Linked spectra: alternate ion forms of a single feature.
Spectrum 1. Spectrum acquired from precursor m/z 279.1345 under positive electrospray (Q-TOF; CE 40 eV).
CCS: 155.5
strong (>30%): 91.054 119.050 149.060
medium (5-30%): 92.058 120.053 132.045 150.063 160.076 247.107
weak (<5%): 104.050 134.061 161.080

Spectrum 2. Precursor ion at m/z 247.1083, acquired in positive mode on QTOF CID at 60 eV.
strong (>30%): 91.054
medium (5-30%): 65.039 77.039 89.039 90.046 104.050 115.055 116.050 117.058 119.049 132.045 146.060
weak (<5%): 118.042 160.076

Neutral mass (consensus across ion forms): 278.1272 from 279.1345 as [M+H]+; 278.1272 from 247.1083 as [M+H-CH3OH]+
Assigned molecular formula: C14H18N2O4. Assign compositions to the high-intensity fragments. from the [M+H]+ precursor, 160.076 C10H10NO+, 149.060 C9H9O2+, 132.045 C8H6NO+, 119.050 C8H7O+, 91.054 C7H7+. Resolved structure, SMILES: COCc1ccccc1C(=O)N1CCOC(C(N)=O)C1.
